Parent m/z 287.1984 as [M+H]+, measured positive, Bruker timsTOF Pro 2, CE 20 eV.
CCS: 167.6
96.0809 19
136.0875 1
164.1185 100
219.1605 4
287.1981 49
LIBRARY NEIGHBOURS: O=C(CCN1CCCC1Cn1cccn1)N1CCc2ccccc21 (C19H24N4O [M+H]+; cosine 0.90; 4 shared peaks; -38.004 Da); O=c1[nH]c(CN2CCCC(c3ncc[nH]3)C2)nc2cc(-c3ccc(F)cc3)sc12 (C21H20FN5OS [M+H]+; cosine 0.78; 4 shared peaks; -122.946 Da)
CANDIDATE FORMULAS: C15H22N6 (+1.8 ppm), C12H23FN6O (-2.1 ppm), C14H26F4O (-3.0 ppm), C9H24F2N6O2 (-6.1 ppm), C14H26N2O4 (+6.5 ppm); 9 CHNOPSFCl formulas within 10 ppm
FORMULA: C15H22N6
SMILES: Cn1c(CN2CCCC2Cn2cccn2)nnc1C1CC1
NAME: 3-cyclopropyl-4-methyl-5-({2-[(1H-pyrazol-1-yl)methyl]pyrrolidin-1-yl}methyl)-4H-1,2,4-triazole
